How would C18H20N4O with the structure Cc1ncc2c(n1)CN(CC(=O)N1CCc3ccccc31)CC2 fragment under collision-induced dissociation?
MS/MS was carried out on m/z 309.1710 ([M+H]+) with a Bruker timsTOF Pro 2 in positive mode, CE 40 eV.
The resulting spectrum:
peak         m/e          rel. int.    label
1            106.065      3            C7H8N+
2            133.076      5            C8H9N2+
3            134.084      4            C8H10N2+
4            135.092      3            C8H11N2+
5            148.087      5            C8H10N3+
6            149.096      9
7            162.103      100          C9H12N3+
Ion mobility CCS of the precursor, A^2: 179.1
